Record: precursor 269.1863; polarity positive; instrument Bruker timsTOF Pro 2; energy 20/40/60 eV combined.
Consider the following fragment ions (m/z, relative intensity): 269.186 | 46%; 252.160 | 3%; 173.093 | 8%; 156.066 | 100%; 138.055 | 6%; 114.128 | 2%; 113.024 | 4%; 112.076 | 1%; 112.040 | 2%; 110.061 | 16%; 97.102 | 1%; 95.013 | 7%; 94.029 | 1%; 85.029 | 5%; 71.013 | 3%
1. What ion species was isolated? [M+H]+
2. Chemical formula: C14H24N2O3
3. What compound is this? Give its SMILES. O=C(O)C1CC1C(=O)NCCNC1CCCCCC1
